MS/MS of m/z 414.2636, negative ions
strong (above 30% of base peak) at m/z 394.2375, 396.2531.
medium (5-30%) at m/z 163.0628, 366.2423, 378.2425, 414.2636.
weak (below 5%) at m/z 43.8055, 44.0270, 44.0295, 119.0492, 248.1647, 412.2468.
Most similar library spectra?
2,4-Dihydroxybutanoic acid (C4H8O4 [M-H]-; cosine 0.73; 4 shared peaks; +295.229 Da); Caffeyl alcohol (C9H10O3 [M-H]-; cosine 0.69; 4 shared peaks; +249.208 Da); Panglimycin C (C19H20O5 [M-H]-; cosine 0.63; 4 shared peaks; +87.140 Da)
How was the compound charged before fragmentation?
[M-H]-
Neutral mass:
415.2723
Proposed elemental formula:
C25H37NO4
What's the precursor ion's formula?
C25H36NO4-
From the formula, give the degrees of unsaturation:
8
What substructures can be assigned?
phenol; alcohol; secondary amine; benzene ring
Q: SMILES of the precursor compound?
OCc1cc(C(O)CNCCCCCCOCCCCc2ccccc2)ccc1O
So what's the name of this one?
salmeterol
MS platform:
Orbitrap ID-X
CE:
NCE 30
